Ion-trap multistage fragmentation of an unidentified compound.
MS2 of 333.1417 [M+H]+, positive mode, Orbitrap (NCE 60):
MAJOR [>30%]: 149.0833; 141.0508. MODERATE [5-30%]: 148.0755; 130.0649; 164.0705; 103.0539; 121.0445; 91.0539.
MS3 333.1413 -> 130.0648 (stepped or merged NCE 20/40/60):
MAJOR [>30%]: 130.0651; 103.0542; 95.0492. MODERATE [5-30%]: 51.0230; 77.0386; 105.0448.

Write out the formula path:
C18H19F2N2O2+ -(C9H11F2NO2)-> C9H8N+
formula: C18H18F2N2O2
smiles: c1ccc(F)c(F)c1CCNC(=O)c1cc(=O)[nH]c2c1CCCC2
